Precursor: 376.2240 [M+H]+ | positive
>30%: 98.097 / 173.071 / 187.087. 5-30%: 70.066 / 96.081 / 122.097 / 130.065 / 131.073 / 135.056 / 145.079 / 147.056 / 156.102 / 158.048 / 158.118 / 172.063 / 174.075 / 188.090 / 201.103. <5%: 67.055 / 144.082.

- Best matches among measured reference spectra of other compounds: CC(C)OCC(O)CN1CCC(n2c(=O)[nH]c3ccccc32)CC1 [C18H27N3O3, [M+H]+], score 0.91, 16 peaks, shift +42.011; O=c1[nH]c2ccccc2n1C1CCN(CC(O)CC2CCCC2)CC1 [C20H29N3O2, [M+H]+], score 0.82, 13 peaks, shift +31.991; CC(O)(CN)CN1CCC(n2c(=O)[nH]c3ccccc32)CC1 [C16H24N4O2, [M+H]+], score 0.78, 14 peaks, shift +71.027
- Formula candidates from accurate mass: C20H29N3O4 (+2.4 ppm), C20H29F4NO (-4.8 ppm), C19H32F2NO2P (+7.6 ppm); 38 CHNOPSFCl formulas within 10 ppm
- What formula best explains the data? C20H29N3O4
- State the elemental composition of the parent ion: C20H30N3O4+
- Peak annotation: 201.103 C12H13N2O+; 187.087 C11H11N2O+; 173.071 C10H9N2O+; 145.079 C9H9N2+; 98.097 C6H12N+
- 2D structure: O=c1[nH]c2ccccc2n1C1CCN(CC(O)COC2CCOCC2)CC1
- Exam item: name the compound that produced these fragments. 1-{1-[2-hydroxy-3-(oxan-4-yloxy)propyl]piperidin-4-yl}-2,3-dihydro-1H-1,3-benzodiazol-2-one
- Instrument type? Bruker timsTOF Pro 2
- CE: 60 eV
- Collision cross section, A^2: 194.8
